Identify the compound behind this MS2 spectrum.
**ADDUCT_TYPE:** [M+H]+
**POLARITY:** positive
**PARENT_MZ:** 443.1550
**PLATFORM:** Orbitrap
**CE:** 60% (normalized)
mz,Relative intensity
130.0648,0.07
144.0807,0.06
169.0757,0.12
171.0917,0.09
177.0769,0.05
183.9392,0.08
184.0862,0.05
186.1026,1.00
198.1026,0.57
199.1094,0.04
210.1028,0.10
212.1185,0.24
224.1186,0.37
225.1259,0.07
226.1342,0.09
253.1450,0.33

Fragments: 253.1450 C15H17N4+, 226.1342 C14H16N3+, 224.1186 C14H14N3+, 212.1185 C13H14N3+, 210.1028 C13H12N3+, 198.1026 C12H12N3+, 186.1026 C11H12N3+, 171.0917 C11H11N2+
Formula: C22H23FN4O3S
Smiles: COc1ccc(F)cc1S(=O)(=O)N1CCN(c2ccc(-c3ccccc3C)nn2)CC1
